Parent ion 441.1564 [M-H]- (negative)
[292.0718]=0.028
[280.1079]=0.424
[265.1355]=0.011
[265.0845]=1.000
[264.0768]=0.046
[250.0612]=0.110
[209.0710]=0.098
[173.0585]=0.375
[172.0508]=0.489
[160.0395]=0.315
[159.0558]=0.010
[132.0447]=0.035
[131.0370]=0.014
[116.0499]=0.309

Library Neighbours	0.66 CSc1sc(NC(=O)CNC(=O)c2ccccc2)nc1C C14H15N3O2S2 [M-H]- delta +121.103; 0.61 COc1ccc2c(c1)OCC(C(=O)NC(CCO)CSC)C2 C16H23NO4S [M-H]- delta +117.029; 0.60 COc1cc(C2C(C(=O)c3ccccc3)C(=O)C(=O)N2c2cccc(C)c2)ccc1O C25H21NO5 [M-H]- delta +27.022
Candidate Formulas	C21H27FO9 (-0.5 ppm), C25H22N4O4 (-1.0 ppm), C14H24F2N6O8 (+3.0 ppm), C11H27F4N8O2PS (-3.3 ppm), C16H28ClF5N2O4 (-4.7 ppm); 109 CHNOPSFCl formulas within 5 ppm
Formula	C25H22N4O4
Precursor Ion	C25H21N4O4-
Fragments	280.1079 C16H14N3O2-; 264.0768 C15H10N3O2-; 116.0499 C8H6N-
Groups	amide; methoxy; benzene ring; pyrimidine
Smiles	COc1ccc(-n2c(C)nc3ccc(NC(=O)CNC(=O)c4ccccc4)cc3c2=O)cc1
Instrument	Orbitrap ID-X
Collision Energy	NCE 60%
